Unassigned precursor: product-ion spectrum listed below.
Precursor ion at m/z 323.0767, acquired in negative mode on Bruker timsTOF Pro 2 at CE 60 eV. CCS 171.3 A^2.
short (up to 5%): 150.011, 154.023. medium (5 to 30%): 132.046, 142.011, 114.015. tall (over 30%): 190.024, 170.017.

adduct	[M-H]-
neutral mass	324.0834
formula	C14H11F3N4O2
rdbe	10
smiles	Cc1ccc2oc(C(=O)Nc3[nH]nc(C(F)(F)F)c3C)cc2n1
